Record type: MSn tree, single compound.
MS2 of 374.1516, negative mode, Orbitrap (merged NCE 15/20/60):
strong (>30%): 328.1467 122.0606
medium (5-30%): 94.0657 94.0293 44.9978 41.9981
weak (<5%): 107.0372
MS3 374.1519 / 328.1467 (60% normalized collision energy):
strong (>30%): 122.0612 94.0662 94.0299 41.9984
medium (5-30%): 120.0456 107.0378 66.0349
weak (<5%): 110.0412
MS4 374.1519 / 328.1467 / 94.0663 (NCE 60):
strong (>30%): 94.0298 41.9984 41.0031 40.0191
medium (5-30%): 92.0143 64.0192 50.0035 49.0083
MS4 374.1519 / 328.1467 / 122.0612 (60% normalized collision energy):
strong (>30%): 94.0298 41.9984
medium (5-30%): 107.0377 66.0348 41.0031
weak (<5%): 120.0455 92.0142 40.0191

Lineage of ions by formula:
C19H21FN3O4-, minus CH2O2 gives C18H19FN3O2-, minus C12H11FN2O2 gives C6H8N-
C19H21FN3O4-, minus CH2O2 gives C18H19FN3O2-, minus C11H11FN2O gives C7H8NO-
{"adduct": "[M+HCOO]-", "formula": "C18H20FN3O2", "smiles": "CCc1cc(C(=O)NC2CCN(c3ccccc3F)C2)cc(=O)[nH]1"}
